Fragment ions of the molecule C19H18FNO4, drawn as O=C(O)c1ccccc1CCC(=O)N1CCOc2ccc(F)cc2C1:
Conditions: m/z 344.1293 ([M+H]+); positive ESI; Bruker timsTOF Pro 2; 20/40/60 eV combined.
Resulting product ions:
+ (<5%) | 91.055,115.055,123.061 [C8H8F+],125.040 [C7H6FO+],151.056 [C9H8FO+],158.061,166.067 [C9H9FNO+],177.056,344.130 [C19H19FNO4+]
++ (5-30%) | 77.039,130.066,133.065,159.045,168.083 [C9H11FNO+],174.092,298.125 [C18H17FNO2+]
+++ (>30%) | 103.055 [C8H7+],131.050,202.087,326.120 [C19H17FNO3+]
Ion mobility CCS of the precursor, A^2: 174.6
